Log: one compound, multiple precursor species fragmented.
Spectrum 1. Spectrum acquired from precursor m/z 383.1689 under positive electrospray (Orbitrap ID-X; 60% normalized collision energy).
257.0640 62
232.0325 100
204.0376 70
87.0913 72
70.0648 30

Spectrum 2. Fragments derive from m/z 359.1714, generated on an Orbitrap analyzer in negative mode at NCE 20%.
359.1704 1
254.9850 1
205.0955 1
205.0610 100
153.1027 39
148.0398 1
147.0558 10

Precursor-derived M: 360.1797 from 383.1689 as [M+Na]+; 360.1787 from 359.1714 as [M-H]-.
{"formula": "C18H24N4O4", "fragments": "from the [M+Na]+ precursor, 87.0913 C4H11N2+; 70.0648 C4H8N+", "smiles": "C1(C(=O)NC2CC2)CCCN1C(=O)NCc1cccc(OCC(N)=O)c1"}
